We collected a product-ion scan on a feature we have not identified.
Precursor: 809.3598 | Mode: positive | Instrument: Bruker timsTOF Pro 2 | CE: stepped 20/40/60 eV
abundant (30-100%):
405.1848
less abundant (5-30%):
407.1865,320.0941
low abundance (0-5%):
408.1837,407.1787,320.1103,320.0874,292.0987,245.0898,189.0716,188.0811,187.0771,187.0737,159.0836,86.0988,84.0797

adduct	[2M+H]+
formula	C21H28N2O4S
smiles	Cc1ccc2c(CC(=O)NC3CS(=O)(=O)CC3N3CCCCC3)coc2c1C
